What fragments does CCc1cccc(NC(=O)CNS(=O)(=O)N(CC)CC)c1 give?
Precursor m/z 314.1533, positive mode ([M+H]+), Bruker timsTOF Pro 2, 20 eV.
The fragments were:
74.0967 (100%) (C4H12N+)
122.0966 (4%) (C8H12N+)
132.0808 (7%) (C9H10N+)
134.0969 (2%) (C9H12N+)
136.0426 (4%) (C4H10NO2S+)
148.0759 (3%) (C9H10NO+)
149.1075 (2%) (C9H13N2+)
160.0758 (3%) (C10H10NO+)
161.1090 (3%)
165.0700 (8%)
213.0695 (5%) (C9H13N2O2S+)
241.0648 (55%) (C10H13N2O3S+)
243.0599 (3%)
314.1541 (4%) (C14H24N3O3S+)
